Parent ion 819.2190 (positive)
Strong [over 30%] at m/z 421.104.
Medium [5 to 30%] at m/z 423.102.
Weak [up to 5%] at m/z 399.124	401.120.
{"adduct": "[2M+Na]+", "formula": "C20H19ClN4O3", "instrument": "Bruker timsTOF Pro 2", "collision_energy": "60 eV", "ccs": "266.9"}
